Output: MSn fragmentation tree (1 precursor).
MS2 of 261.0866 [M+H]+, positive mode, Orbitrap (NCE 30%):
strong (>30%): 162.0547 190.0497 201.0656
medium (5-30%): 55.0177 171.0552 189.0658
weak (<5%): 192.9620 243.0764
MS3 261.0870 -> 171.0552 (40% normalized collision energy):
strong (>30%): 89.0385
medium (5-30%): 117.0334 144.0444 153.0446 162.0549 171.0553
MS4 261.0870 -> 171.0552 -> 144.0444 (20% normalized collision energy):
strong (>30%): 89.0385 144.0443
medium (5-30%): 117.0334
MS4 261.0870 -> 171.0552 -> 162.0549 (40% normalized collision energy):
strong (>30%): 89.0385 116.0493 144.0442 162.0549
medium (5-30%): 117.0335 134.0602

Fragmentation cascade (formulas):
C13H13N2O4+ -(C3H6O3)-> C10H7N2O+ -(CHN)-> C9H6NO+
Q: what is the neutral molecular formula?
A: C13H12N2O4
Q: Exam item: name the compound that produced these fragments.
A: 3-[(1-oxo-1,2-dihydroisoquinolin-3-yl)formamido]propanoic acid
Q: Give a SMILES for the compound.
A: O=C(O)CCNC(=O)c1cc2ccccc2c(=O)[nH]1
